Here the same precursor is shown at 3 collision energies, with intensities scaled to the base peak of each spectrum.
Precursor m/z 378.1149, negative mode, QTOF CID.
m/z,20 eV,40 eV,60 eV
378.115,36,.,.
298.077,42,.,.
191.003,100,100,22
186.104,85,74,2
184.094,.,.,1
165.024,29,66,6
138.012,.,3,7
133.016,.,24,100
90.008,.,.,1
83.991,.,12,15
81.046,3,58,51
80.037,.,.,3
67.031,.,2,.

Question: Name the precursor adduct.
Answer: [M-H]-
Question: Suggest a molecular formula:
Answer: C18H17N7OS
Question: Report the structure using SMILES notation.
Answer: C(=O)(Nc1c[nH]nc1-c1nccs1)N(Cc1ccccc1)Cc1cc[nH]n1
